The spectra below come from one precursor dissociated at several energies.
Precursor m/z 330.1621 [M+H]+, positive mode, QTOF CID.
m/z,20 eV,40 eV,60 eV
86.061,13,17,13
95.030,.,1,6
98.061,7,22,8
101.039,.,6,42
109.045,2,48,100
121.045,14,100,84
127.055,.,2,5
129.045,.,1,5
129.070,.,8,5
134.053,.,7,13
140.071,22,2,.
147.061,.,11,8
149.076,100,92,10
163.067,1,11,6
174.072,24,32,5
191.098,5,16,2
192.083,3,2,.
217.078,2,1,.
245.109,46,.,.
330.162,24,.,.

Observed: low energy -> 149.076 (C10H10F+) base peak; high energy -> 109.045 (C7H6F+) base peak.
Fragments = 245.109 C14H14FN2O+; 191.098 C11H12FN2+; 163.067 C9H8FN2+; 149.076 C10H10F+; 147.061 C10H8F+; 134.053 C9H7F+; 121.045 C8H6F+; 109.045 C7H6F+
Formula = C18H20FN3O2
Smiles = O=C1CCCN1CCc1nc(C2(c3ccc(F)cc3)CCC2)no1
